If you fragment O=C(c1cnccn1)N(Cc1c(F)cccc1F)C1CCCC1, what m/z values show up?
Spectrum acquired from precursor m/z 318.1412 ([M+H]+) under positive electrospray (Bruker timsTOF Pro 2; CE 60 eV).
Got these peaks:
mz | Relative | label
77.0390 | 3 | C6H5+
101.0201 | 12 | 
107.0297 | 9 | 
127.0359 | 100 | C7H5F2+
Collision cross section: 165.0
